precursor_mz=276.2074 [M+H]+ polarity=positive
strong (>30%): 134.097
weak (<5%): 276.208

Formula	C16H25N3O
Smiles	CN(C)c1ccccc1CNC1(C(N)=O)CCCCC1
Instrument	Bruker timsTOF Pro 2
Collision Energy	20 eV
Ccs	162.2
